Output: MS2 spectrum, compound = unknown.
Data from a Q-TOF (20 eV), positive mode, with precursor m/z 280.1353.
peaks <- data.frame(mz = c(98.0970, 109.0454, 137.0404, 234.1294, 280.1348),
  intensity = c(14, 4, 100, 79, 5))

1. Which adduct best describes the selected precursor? [M+H]+
2. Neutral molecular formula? C15H18FNO3
3. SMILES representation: Cc1cc(F)cc(C(=O)N2CCCC(C)C2C(=O)O)c1
